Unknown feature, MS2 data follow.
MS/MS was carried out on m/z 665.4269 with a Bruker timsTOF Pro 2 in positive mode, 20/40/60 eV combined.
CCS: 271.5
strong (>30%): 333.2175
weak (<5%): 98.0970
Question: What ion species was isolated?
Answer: [2M+H]+
Question: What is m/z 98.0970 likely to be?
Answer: C6H12N+
Question: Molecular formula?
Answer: C19H28N2O3
Question: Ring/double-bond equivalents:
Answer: 7
Question: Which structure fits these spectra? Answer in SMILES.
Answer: CN1CCC(Oc2ccc(CNC(=O)CC3CCCO3)cc2)CC1
